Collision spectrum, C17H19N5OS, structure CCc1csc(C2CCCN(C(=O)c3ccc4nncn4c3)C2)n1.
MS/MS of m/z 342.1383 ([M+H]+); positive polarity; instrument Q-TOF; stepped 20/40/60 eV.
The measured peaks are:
91.0295|4%  93.0449|3%  96.0560|9%  118.0405|6%
119.0244|9%  120.0559|15%  140.0534|9%  146.0355|39%
148.0512|20%  163.0617|3%  165.0610|3%  166.0678|3%
168.0848|3%  180.0848|14%  195.0954|3%  342.1389|100%
CCS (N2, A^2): 180.9
